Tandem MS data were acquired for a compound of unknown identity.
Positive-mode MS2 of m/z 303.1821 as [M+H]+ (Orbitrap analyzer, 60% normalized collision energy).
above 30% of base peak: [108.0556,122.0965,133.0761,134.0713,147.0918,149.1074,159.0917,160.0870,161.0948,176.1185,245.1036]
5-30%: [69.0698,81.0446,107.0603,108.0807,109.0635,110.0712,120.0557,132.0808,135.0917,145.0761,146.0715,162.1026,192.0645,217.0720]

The [M+H]+ assignment implies a neutral mass of 303.1821 - 1.0073 = 302.1748 Da.
Within 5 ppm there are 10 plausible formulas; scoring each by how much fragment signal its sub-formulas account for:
C9H22N10S -0.5 ppm, 71%
C16H22N4O2 +1.8 ppm, 100%
C13H23FN4O3 -2.0 ppm, 32%
C11H23ClN8 +4.6 ppm, 32%
m/z 159.0917 cannot arise from C9H22N10S, but from C16H22N4O2 it is readily C10H11N2+.
Best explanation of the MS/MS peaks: C16H22N4O2 (+1.8 ppm, RDBE 8).
Interpreting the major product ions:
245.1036 C12H13N4O2+, loss of C4H10
176.1185 C10H14N3+, loss of C6H9NO2
161.0948 C9H11N3+, loss of C7H12NO2
160.0870 C9H10N3+, loss of C7H13NO2
159.0917 C10H11N2+, loss of C6H12N2O2
147.0918 C9H11N2+, loss of C7H12N2O2
135.0917 C8H11N2+, loss of C8H12N2O2
133.0761 C8H9N2+, loss of C8H14N2O2
108.0556 C5H6N3+, loss of C11H17NO2
The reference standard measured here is Aurantiamine, C16H22N4O2, C=CC(C)(C)c1[nH]cnc1C=C1NC(=O)C(C(C)C)NC1=O.
Biosynthetic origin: Alkaloids; Histidine alkaloids
What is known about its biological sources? Penicillium neoechinulatum, Penicillium canescens, Penicillium aurantiogriseum
